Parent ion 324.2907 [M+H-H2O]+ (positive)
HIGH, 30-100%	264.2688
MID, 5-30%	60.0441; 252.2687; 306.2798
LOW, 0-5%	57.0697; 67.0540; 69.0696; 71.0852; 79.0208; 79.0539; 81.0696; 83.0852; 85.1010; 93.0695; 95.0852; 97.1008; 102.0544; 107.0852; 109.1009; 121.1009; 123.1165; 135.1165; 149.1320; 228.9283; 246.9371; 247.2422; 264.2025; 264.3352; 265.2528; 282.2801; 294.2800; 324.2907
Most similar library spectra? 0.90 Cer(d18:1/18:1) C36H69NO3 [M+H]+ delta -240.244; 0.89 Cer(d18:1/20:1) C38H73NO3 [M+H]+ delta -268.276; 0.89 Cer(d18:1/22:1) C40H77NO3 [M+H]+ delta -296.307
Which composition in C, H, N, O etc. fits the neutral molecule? C20H39NO3
What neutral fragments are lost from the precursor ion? H2O (water) to 306.2798, CH2O (formaldehyde) to 294.2800
Write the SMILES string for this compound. CCCCCCCCCCCCCC=CC(O)C(CO)NC(C)=O
Can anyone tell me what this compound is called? N-acetylsphingosine
Instrument: Orbitrap ID-X
Collision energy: NCE 20
